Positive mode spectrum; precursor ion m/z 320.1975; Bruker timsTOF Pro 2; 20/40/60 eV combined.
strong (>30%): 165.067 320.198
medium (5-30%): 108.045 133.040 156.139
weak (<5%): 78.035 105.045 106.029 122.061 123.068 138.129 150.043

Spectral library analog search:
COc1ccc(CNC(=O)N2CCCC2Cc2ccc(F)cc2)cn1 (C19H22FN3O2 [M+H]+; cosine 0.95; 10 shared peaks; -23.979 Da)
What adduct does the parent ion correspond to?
[M+H]+
Mass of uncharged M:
319.1896
Which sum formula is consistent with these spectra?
C17H25N3O3
Annotated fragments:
165.067 C8H9N2O2+, 133.040 C7H5N2O+, 108.045 C6H6NO+
Proposed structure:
COc1ccc(CNC(=O)N2CC(C)(C)OC3CCCC32)cn1
Title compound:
(4aR,7aR)-N-[(6-methoxypyridin-3-yl)methyl]-2,2-dimethyl-octahydrocyclopenta[b][1,4]oxazine-4-carboxamide
